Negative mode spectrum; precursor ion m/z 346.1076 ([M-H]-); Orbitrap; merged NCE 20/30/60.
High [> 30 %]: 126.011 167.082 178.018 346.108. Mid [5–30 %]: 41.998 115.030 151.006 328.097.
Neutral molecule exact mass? 347.1149. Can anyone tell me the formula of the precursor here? C16H17ClN5O2-. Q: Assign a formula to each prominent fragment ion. 178.018 C8H5ClN3-; 167.082 C8H11N2O2-; 41.998 CNO-. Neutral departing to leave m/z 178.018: C8H12N2O2. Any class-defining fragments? 41.998 = cyanate. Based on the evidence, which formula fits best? C16H18ClN5O2. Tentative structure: NC(=O)C1(NC(=O)c2cnn(-c3ccc(Cl)cc3)n2)CCCCC1.
